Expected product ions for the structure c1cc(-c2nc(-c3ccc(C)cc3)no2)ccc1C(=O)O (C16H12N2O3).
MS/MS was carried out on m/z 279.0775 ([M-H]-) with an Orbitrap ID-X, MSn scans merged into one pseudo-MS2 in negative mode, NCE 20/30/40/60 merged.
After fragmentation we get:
41.9983 : 16 | 90.0347 : 5 | 130.0658 : 4 | 144.0324 : 3 | 233.0714 : 5 | 234.0792 : 14 | 235.0869 : 100 | 279.0766 : 20
